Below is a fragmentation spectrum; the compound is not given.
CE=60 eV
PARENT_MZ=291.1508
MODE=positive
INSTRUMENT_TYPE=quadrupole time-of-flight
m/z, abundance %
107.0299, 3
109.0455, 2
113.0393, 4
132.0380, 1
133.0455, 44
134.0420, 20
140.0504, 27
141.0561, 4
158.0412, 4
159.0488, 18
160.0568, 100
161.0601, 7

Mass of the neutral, [M+H]+ basis: 291.1508 - 1.0073 = 290.1435 Da
Candidates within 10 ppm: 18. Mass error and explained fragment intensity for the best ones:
C7H21F2N6O2P +1.2 ppm, 76%
C16H19FN2O2 +1.6 ppm, 87%
C9H16F2N8O +6.9 ppm, 75%
C16H19FN2O2 (+1.6 ppm, RDBE 8) gives the best fit to the product ions.
Working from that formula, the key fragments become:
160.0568 C10H7FN+, loss of C6H13NO2
159.0488 C10H6FN+, loss of C6H14NO2
158.0412 C10H5FN+, loss of C6H15NO2
Compound: COC1CC(CO)N(Cc2cc(F)cc3cccnc23)C1; Formula: C16H19FN2O2
